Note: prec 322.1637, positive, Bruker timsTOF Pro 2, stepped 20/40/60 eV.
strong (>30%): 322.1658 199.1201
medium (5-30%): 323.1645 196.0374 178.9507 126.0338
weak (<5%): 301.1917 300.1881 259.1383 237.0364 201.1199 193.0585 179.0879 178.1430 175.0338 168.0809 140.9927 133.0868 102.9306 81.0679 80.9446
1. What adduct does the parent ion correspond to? [M+Na]+
2. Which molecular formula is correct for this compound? C16H21N5O
3. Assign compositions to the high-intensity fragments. 199.1201 C11H16N2Na+
4. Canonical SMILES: O=C(NCCN1CCc2ccccc2C1)NCc1cc[nH]n1
